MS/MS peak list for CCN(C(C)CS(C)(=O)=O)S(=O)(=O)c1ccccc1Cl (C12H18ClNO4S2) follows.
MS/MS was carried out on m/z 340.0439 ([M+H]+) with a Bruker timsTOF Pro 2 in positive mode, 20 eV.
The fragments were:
m/e                 Relative intensity  label
-----------------------------------------------------------
121.0325            27                  C4H9O2S+
174.9621            23                  C6H4ClO2S+
191.9889            9                   C6H7ClNO2S+
220.0199            100                 C8H11ClNO2S+
340.0444            7                   C12H19ClNO4S2+
